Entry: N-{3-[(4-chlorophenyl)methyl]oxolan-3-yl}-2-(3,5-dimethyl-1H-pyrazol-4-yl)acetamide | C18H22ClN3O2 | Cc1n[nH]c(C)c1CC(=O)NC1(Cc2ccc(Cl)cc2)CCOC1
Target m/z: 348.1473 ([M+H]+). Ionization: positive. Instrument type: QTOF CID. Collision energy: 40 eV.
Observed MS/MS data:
109.0767 <100> C6H9N2+, 125.0161 <67> C7H6Cl+, 137.0718 <16> C7H9N2O+, 142.0783 <6> C11H10+, 154.0978 <7> C7H12N3O+, 165.0468 <3> C10H10Cl+, 177.0476 <5> C11H10Cl+
